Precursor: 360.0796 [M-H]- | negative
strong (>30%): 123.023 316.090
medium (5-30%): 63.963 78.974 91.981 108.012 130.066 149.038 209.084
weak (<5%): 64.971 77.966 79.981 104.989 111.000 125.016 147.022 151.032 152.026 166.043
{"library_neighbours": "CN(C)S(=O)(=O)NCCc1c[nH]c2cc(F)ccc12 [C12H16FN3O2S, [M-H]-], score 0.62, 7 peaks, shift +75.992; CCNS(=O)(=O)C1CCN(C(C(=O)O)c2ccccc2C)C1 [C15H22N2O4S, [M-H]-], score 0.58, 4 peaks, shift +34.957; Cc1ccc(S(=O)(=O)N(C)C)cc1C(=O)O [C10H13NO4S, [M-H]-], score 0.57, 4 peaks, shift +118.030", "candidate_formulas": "C14H20ClN3O4S (+1.6 ppm), C10H19NO13 (+3.4 ppm), C20H15N3O2S (-4.5 ppm), C18H9F2N7 (-5.2 ppm), C10H22ClFN5O2PS (-9.9 ppm); 115 CHNOPSFCl formulas within 10 ppm", "formula": "C14H20ClN3O4S", "fragments": "316.090 C13H19ClN3O2S-; 123.023 C2H7N2O2S-; 108.012 C2H6NO2S-", "smiles": "CN(C)S(=O)(=O)N1CCN(Cc2c(Cl)cccc2C(=O)O)CC1", "instrument": "Bruker timsTOF Pro 2", "collision_energy": "40 eV", "ccs": "176.7"}
